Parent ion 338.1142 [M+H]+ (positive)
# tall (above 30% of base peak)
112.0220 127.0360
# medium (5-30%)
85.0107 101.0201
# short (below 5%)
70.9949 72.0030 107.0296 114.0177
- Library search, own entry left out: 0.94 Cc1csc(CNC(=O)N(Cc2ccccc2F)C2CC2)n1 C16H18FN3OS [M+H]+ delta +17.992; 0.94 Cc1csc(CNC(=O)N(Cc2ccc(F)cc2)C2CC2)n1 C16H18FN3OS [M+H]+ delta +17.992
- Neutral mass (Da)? 337.1060
- MolecularFormula: C16H17F2N3OS
- In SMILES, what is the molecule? Cc1cnc(CNC(=O)N(Cc2ccc(F)cc2F)C2CC2)s1
- Instrument: Bruker timsTOF Pro 2
- Which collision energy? 60 eV
- Collision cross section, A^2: 175.6
